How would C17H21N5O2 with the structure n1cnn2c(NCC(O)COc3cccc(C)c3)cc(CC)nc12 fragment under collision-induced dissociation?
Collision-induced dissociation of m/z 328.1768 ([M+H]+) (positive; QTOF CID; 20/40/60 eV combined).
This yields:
91.0549(6) "C7H7+"
119.0862(3) "C9H11+"
122.0712(4)
123.0696(9)
147.0815(3) "C10H11O+"
148.0762(6) "C9H10NO+"
150.0899(3)
164.0947(10) "C7H10N5+"
176.0944(12) "C8H10N5+"
177.1017(10)
202.1096(7) "C10H12N5+"
204.1251(7) "C10H14N5+"
328.1772(100) "C17H22N5O2+"
Ion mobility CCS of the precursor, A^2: 178.3
